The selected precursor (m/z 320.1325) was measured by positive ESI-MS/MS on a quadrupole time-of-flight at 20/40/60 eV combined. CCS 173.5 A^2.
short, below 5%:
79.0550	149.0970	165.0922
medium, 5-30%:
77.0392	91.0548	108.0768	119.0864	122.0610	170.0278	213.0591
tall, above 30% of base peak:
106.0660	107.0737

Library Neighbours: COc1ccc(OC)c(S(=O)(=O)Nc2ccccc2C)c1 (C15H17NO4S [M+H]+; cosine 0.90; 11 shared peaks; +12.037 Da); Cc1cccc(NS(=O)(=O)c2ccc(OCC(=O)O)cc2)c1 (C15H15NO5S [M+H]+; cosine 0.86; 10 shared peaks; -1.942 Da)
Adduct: [M+H]+
Neutral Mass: 319.1242
Formula: C17H21NO3S
Fragments: 213.0591 C10H13O3S+, 170.0278 C7H8NO2S+, 119.0864 C9H11+, 107.0737 C7H9N+, 106.0660 C7H8N+, 91.0548 C7H7+, 79.0550 C6H7+, 77.0392 C6H5+
Smiles: Cc1ccccc1NS(=O)(=O)c1cc(C(C)C)ccc1OC
